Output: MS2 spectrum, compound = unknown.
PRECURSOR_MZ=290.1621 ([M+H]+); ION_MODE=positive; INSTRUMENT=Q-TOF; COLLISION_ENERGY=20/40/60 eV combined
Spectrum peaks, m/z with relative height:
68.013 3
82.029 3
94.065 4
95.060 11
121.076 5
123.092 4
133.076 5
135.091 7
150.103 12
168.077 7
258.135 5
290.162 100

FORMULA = C14H19N5O2
RDBE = 8
SMILES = COCc1nc(O)cc(N2CCC(c3cnn(C)c3)C2)n1
